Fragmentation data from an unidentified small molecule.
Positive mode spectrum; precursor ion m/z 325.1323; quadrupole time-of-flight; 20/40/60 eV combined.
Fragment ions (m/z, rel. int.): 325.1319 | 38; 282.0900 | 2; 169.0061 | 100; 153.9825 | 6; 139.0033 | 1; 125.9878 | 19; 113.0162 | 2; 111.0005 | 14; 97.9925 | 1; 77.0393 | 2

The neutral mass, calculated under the [M+H]+ assumption, is 325.1323 - 1.0073 = 324.1250 Da.
Accurate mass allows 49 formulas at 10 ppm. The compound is C16H21ClN2O3 (+2.9 ppm, 7 rings plus double bonds).
Fragment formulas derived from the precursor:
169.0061 C8H6ClO2+, loss of C8H16N2O
153.9825 C7H3ClO2+, loss of C9H19N2O
125.9878 C6H3ClO+, loss of C10H19N2O2
111.0005 C6H4Cl+, loss of C10H18N2O3
Solution: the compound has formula C16H21ClN2O3 and SMILES COc1ccc(Cl)cc1C(=O)N1CCN(C2CCOC2)CC1.
